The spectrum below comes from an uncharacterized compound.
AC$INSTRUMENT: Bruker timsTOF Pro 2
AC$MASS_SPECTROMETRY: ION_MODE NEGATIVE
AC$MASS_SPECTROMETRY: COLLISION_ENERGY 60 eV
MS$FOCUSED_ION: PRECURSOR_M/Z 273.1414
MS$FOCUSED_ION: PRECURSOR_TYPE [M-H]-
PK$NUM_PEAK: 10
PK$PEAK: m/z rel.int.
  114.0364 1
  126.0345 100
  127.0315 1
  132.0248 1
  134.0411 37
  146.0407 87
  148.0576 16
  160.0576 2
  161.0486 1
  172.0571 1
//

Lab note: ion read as [M-H]-, so M = 273.1414 + 1.0073 = 274.1487 Da.
Exam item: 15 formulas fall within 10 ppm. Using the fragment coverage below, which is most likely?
C16H19FN2O +2.0 ppm, 100%
C19H18N2 +6.1 ppm, 42%
C16H22N2S -6.2 ppm, 42%
C11H22N4O2S +8.5 ppm, 99%
C16H19FN2O was retained as the molecular formula: +2.0 ppm, RDBE 8, best fragment agreement.
Working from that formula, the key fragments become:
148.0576 C9H7FN-, loss of C7H11NO
146.0407 C9H5FN-, loss of C7H13NO
134.0411 C8H5FN-, loss of C8H13NO
126.0345 C9H4N-, loss of C7H14FNO
Matched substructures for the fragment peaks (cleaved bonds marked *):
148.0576 *Cc1c[nH]c2cc(F)ccc12
146.0407 *Cc1c[nH]c2cc(F)ccc12
134.0411 *c1c[nH]c2cc(F)ccc12
126.0345 *Cc1c[nH]c2cc(*)ccc12
The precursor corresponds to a C16H19FN2O species with structure CC(C)C1(NC(=O)Cc2c[nH]c3cc(F)ccc23)CC1.
